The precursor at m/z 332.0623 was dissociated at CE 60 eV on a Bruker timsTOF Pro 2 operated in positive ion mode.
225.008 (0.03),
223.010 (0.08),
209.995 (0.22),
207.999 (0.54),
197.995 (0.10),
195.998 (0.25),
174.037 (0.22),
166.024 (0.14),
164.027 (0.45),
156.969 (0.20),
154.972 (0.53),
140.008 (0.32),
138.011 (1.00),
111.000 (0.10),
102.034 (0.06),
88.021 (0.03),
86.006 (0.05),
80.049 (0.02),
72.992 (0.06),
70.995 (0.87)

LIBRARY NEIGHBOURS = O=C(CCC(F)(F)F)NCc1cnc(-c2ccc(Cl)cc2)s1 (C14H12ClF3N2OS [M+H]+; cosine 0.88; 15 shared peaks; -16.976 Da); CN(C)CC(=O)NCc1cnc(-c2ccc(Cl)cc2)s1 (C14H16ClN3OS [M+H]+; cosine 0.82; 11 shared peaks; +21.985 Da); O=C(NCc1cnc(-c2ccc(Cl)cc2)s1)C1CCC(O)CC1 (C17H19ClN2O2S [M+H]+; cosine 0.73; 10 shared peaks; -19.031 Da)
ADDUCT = [M+H]+
FORMULA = C16H14ClN3OS
GROUPS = amide; nitrile; benzene ring; thiazole; aryl chloride
SMILES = N#CC1(CC(=O)NCc2cnc(-c3ccc(Cl)cc3)s2)CC1
